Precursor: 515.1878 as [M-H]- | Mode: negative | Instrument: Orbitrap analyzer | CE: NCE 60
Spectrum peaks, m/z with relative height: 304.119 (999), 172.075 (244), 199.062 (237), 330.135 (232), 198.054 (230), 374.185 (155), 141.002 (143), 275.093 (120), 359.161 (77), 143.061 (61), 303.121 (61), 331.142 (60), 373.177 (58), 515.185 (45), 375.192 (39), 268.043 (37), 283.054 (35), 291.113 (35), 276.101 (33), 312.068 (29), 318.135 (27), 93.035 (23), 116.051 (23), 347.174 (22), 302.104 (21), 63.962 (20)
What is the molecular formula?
C27H28N6O3S
Translate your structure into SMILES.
CN1CCN(c2ccc(C(=O)Nc3cc(-c4cccc(NS(=O)(=O)c5ccccc5)c4)[nH]n3)cc2)CC1
Give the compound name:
bpr1j-097
